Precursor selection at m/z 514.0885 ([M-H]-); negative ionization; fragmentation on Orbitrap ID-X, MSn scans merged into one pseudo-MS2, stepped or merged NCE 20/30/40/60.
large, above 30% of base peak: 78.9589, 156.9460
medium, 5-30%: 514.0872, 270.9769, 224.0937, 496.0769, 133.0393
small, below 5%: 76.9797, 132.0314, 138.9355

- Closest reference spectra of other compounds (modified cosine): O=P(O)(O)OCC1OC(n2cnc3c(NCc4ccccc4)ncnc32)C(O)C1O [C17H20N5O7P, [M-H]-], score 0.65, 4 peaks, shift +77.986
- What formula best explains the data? C18H23N5O9P2
- Note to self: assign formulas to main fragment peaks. 496.0769 C18H20N5O8P2-; 224.0937 C12H10N5-; 156.9460 CH3O5P2-; 133.0393 C5H3N5-; 78.9589 O3P-
- Which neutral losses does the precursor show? H2O (water) to 496.0769
- So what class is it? Nucleosides, nucleotides, and analogues > Purine nucleotides > Purine ribonucleotides
- Proposed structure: OC1C(O)C(COP(=O)(O)CP(=O)(O)O)OC1n1cnc2c(NCc3ccccc3)ncnc21
